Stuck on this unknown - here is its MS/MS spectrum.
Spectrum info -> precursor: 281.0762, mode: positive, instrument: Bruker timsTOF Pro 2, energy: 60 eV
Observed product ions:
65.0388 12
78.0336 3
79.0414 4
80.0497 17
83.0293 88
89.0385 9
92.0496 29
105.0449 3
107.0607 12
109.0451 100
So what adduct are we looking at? [M+H]+. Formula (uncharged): C13H13FN2O2S. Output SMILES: c1cccnc1CNS(=O)(=O)c1ccc(F)c(C)c1.
